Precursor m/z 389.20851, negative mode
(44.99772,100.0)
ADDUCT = [M+HCOO]-
FORMULA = C20H28N2O3
SMILES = Cc1ccc(CN2C(=O)CCC2C(=O)N2CCCC2CC(C)O)cc1
INSTRUMENT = Orbitrap ID-X
COLLISION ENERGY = NCE 20
